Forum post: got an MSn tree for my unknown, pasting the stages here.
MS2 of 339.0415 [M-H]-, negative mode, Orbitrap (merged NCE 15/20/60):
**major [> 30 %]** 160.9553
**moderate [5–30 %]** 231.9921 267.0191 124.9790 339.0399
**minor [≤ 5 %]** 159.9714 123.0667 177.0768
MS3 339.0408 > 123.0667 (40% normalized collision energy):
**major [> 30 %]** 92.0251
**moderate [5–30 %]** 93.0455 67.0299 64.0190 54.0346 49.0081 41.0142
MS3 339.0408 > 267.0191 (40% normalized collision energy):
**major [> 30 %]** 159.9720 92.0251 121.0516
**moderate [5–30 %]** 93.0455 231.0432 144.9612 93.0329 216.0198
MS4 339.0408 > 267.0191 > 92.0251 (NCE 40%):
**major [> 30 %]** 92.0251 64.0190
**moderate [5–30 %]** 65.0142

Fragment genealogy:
C14H13Cl2N4O2- -(C9H6Cl2O2)-> C5H7N4-
C14H13Cl2N4O2- -(C3H4O2)-> C11H9Cl2N4- -(C7H7Cl2N)-> C4H2N3-
- Which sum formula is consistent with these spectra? C14H14Cl2N4O2
- Molecular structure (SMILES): CC(Oc1cc(Cl)ccc1Cl)C(=O)NN=Cc1ccnn1C
